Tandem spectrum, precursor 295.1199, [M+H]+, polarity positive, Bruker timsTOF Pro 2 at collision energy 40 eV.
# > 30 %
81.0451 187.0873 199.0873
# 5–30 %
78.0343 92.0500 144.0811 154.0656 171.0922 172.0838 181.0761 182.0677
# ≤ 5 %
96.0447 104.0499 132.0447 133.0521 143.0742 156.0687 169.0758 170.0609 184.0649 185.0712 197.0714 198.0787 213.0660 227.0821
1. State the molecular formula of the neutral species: C16H14N4O2
2. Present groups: amide, benzene ring, pyridine, pyrazole
3. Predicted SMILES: O=C(Cn1cccn1)Nc1cccc(Oc2ccccn2)c1
